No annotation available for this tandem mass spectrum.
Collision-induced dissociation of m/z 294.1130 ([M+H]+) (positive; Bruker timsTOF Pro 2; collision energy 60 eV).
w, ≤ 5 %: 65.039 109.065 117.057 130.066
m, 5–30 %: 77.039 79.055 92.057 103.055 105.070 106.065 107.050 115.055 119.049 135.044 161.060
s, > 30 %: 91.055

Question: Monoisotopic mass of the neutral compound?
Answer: 293.1052
Question: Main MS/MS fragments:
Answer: 103.055 C8H7+, 91.055 C7H7+, 77.039 C6H5+
Question: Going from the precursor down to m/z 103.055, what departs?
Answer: C10H9NO3
Question: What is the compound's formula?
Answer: C18H15NO3
Question: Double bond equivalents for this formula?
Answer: 12
Question: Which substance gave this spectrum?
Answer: 7-methyl-N-(4-methylphenyl)-4-oxo-4H-chromene-2-carboxamide
Question: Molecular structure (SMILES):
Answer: Cc1ccc(NC(=O)c2cc(=O)c3ccc(C)cc3o2)cc1
